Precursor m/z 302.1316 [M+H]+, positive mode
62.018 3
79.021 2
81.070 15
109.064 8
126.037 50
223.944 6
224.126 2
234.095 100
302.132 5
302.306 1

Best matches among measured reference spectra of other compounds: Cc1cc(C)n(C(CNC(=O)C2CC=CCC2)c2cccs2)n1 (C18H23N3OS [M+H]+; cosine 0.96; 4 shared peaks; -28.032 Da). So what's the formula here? C16H19N3OS. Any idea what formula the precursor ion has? C16H20N3OS+. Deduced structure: n1cccn1C(CNC(=O)C1CC=CCC1)c1ccsc1. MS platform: Orbitrap ID-X. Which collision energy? 20% (normalized).
